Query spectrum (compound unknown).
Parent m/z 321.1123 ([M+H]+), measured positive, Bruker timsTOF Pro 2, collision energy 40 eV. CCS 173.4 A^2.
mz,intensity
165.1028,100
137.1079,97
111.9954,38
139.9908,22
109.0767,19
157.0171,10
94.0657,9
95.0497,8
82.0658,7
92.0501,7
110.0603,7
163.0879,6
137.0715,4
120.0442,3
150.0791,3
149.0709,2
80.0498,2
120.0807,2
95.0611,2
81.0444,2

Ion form [M+H]+; neutral M computed as 321.1123 - 1.0073 = 320.1050.
Taking C15H17ClN4O2 from the 67 candidates at 10 ppm (+3.2 ppm error, RDBE 9).
Annotated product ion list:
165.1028 C9H13N2O+, loss of C6H5ClN2O
157.0171 C6H6ClN2O+, loss of C9H12N2O
139.9908 C6H3ClNO+, loss of C9H15N3O
137.1079 C8H13N2+, loss of C7H5ClN2O2
137.0715 C7H9N2O+, loss of C8H9ClN2O
111.9954 C5H3ClN+, loss of C10H15N3O2
109.0767 C6H9N2+, loss of C9H9ClN2O2
These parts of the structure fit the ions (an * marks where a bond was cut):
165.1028 *Cc1c(CC)c(CC)n[nH]c1=O
157.0171 *NC(=O)c1ncccc1Cl
139.9908 *C(=O)c1ncccc1Cl
111.9954 *c1ncccc1Cl
Note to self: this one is CCc1n[nH]c(=O)c(CNC(=O)c2ncccc2Cl)c1CC, C15H17ClN4O2.
